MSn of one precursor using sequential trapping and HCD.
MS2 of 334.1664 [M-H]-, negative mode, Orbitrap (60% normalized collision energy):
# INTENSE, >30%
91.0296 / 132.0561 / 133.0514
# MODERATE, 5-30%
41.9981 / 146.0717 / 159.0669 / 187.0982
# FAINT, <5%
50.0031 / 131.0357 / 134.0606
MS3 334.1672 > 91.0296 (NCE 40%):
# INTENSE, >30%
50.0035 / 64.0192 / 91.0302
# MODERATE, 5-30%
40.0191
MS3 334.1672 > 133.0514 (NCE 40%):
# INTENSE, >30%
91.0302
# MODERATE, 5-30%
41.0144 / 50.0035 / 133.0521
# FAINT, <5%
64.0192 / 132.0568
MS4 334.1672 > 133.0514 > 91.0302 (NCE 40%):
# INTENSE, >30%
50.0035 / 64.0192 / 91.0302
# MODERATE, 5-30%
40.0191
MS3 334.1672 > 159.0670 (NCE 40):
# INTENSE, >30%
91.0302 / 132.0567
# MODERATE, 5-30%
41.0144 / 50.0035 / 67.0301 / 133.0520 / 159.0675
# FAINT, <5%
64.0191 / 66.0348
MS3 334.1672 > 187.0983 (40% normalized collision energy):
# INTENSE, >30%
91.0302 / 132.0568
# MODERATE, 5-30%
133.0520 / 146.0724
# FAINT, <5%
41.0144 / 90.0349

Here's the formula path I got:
C19H20N5O- -(C13H15NO)-> C6H5N4- -(CH2N2)-> C5H3N2-
C19H20N5O- -(C11H13NO)-> C8H7N4-
C19H20N5O- -(C9H9NO)-> C10H11N4-
{"formula": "C19H21N5O", "smiles": "Cc1ccc(C(=O)N2CCC(Nc3ncnn4cccc34)CC2)cc1", "name": "1-(4-methylbenzoyl)-N-{pyrrolo[2,1-f][1,2,4]triazin-4-yl}piperidin-4-amine"}
